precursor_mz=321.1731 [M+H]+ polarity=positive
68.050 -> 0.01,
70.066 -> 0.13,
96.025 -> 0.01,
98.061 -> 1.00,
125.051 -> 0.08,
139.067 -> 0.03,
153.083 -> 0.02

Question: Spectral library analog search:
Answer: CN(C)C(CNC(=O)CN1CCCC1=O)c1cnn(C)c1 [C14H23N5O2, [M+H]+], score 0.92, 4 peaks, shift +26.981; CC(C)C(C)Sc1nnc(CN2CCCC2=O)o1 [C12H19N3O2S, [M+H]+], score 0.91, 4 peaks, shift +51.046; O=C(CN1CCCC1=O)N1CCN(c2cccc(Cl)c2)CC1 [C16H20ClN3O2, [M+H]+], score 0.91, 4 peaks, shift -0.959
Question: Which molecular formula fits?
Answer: C16H21FN4O2
Question: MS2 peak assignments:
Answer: 125.051 C6H6FN2+, 98.061 C5H8NO+, 70.066 C4H8N+
Question: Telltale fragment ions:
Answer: 70.066 = pyrrolinium (proline/pyrrolidine immonium)
Question: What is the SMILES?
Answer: CN1C(=O)CCC1C(=O)N1CCCN(c2ncccc2F)CC1
Question: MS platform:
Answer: Bruker timsTOF Pro 2
Question: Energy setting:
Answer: 60 eV
Question: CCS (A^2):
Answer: 167.0
